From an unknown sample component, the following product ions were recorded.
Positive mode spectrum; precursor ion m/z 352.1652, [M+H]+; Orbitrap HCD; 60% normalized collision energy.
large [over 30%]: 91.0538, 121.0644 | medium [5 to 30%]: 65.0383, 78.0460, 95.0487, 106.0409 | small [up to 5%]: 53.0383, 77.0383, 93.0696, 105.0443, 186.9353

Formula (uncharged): C20H21N3O3. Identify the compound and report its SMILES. COc1cccc(CN(C)C(=O)c2cc(C3CC3)nc3onc(C)c23)c1.
